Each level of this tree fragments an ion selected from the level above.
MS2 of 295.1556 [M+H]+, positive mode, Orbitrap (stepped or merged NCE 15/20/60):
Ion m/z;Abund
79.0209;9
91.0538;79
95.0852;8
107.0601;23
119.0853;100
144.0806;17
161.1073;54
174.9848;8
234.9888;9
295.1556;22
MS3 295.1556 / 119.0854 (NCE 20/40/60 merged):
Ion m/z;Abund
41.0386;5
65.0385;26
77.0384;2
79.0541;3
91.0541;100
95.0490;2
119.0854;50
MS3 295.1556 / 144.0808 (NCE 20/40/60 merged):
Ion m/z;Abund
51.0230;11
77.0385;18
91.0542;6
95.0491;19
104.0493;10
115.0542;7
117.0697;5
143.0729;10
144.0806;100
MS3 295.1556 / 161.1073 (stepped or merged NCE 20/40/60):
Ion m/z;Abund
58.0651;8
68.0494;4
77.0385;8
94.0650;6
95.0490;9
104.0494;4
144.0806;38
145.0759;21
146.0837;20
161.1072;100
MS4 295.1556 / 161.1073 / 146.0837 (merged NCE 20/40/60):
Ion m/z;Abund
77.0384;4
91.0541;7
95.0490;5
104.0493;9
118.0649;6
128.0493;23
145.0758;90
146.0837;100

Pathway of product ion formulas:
C17H19N4O+, minus C8H8N4O gives C9H11+
C17H19N4O+, minus C7H6N2O gives C10H13N2+, minus CH3 gives C9H10N2+
Give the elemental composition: C17H18N4O. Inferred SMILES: CC(c1cnccn1)c1nc(C(C)(C)c2ccccc2)no1.
